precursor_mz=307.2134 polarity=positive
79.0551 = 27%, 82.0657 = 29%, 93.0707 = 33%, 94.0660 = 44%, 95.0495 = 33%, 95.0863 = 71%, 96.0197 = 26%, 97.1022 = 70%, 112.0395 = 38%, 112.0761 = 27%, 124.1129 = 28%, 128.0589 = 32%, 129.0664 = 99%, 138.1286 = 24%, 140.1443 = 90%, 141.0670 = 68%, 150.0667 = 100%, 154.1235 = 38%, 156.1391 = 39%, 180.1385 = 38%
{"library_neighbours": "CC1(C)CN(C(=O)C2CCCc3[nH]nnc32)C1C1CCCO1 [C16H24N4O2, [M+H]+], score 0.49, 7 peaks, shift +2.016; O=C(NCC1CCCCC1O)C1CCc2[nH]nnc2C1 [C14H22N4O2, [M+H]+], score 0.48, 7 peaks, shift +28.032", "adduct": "[M+H]+", "neutral_mass": "306.2056", "formula": "C16H26N4O2", "fragments": "150.0667 C7H8N3O+, 140.1443 C9H18N+, 97.1022 C7H13+, 95.0863 C7H11+, 94.0660 C6H8N+", "smiles": "C(O)CN(CC1CCCCC1)C(=O)c1cn(CC2CC2)nn1", "instrument": "Bruker timsTOF Pro 2", "collision_energy": "40 eV", "ccs": "180.3"}
